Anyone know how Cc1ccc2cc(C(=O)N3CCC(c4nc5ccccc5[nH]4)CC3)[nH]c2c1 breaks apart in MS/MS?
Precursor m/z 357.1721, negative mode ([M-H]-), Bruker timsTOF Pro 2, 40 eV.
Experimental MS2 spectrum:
> {130.066, 0.04}
> {171.093, 0.07}
> {173.072, 0.08}
> {183.093, 0.03}
> {200.120, 1.00}
> {357.173, 0.10}
